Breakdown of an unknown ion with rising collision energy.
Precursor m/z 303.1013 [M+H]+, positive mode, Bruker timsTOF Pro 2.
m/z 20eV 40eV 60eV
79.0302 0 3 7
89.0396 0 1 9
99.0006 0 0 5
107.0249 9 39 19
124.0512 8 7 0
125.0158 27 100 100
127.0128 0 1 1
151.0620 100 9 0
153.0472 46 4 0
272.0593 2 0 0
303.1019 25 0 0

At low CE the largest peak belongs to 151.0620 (C6H7N4O+); by high CE, 125.0158 (C7H6Cl+) is largest.
Main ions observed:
153.0472 C9H10Cl+; 151.0620 C6H7N4O+; 125.0158 C7H6Cl+
Formula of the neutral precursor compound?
C15H15ClN4O
What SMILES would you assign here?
CCC(Nc1ncnc2onc(C)c12)c1ccc(Cl)cc1
